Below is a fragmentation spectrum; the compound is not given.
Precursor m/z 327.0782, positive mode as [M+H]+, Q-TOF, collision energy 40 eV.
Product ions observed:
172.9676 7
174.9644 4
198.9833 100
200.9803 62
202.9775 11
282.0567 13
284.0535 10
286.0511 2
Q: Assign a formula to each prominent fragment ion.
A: 282.0567 C13H14Cl2N3+, 198.9833 C8H5Cl2N2+
Q: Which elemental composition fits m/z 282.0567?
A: C13H14Cl2N3+
Q: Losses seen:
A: CH3NO (formamide (or NH3 + CO)) to 282.0567
Q: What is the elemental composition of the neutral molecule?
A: C14H16Cl2N4O
Q: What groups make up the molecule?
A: amide, tertiary amine, pyridine, piperidine, imidazole, aryl chloride
Q: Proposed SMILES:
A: NC(=O)C1CCCCN1Cc1cn2cc(Cl)cc(Cl)c2n1
Q: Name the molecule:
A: 1-({6,8-dichloroimidazo[1,2-a]pyridin-2-yl}methyl)piperidine-2-carboxamide
